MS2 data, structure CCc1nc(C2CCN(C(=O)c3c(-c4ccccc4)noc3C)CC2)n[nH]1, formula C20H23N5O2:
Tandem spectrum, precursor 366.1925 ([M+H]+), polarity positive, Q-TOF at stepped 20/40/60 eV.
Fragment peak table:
366.1932: 0.51 C20H24N5O2+
207.1244: 0.03 C10H15N4O+
186.0555: 0.10 C11H8NO2+
181.1452: 0.11 C9H17N4+
179.1293: 0.03 C9H15N4+
144.0448: 1.00 C9H6NO+
116.0500: 0.10 C8H6N+
77.0392: 0.12 C6H5+
Ion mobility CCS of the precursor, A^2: 184.2
